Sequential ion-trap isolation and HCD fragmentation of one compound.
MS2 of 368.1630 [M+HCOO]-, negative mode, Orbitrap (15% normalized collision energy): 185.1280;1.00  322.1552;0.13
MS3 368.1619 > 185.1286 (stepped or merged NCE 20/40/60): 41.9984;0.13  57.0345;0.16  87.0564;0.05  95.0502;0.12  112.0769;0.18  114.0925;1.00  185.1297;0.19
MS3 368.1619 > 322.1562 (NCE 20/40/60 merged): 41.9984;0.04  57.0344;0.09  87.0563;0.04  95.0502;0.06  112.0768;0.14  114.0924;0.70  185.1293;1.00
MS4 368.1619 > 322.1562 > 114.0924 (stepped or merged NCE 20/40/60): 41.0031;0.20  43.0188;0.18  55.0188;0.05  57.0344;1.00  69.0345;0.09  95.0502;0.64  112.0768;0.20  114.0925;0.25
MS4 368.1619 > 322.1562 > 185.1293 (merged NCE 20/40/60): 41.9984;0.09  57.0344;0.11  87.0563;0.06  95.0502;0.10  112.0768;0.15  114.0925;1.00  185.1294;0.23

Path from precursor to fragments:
C17H23FN3O5- -(C8H6FNO3)-> C9H17N2O2-
C17H23FN3O5- -(CH2O2)-> C16H21FN3O3- -(C10H9FN2O2)-> C6H12NO-
C17H23FN3O5- -(CH2O2)-> C16H21FN3O3- -(C7H4FNO)-> C9H17N2O2-
Question: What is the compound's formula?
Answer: C16H22FN3O3
Question: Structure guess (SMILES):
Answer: CCNC(=O)NC1CCCC(OC(=O)Nc2ccc(F)cc2)C1
